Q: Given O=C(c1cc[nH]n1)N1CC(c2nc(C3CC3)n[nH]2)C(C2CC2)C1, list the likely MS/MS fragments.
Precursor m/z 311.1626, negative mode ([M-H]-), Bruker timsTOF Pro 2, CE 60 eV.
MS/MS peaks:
174.1035 (100) "C10H12N3-"
172.0897 (22) "C10H10N3-"
134.0747 (15)
147.0790 (12)
217.1499 (8)
133.0508 (5)
122.0724 (4) "C6H8N3-"
133.0671 (4)
